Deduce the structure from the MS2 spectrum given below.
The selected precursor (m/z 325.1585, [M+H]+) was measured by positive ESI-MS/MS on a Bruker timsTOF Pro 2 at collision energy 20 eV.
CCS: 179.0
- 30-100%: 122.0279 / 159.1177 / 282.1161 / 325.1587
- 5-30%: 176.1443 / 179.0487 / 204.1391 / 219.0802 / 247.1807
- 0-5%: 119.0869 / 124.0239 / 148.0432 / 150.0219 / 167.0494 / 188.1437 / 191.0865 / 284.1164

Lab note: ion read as [M+H]+, so M = 325.1585 - 1.0073 = 324.1512 Da.
Formula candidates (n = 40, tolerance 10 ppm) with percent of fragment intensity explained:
C14H18F2N6O +0.6 ppm, 86%
C16H24N2O3S +1.4 ppm, 94%
C16H22ClFN4 -1.5 ppm, 82%
C10H25N6O2PS +4.6 ppm, 86%
C11H22F2N6OS -9.8 ppm, 80%
C14H18F2N6O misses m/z 247.1807; C16H24N2O3S gets it as C15H23N2O+.
Formula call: C16H24N2O3S | +1.4 ppm | RDBE 6
Product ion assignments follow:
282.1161 C14H20NO3S+, loss of C2H5N
247.1807 C15H23N2O+, loss of CH2O2S
204.1391 C13H18NO+, loss of C3H7NO2S
179.0487 C5H11N2O3S+, loss of C11H14
176.1443 C12H18N+, loss of C4H7NO3S
159.1177 C12H15+, loss of C4H10N2O3S
122.0279 C3H8NO2S+, loss of C13H17NO
Matched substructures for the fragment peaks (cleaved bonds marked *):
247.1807 *N(C)CC(=O)N1CCC(c2ccc(C)cc2C)C1
204.1391 *C(=O)N1CCC(c2ccc(C)cc2C)C1
176.1443 *N1CCC(c2ccc(C)cc2C)C1
159.1177 *CCC(C*)c1ccc(C)cc1C
Formula C16H24N2O3S - structure Cc1ccc(C2CCN(C(=O)CN(C)S(C)(=O)=O)C2)c(C)c1.
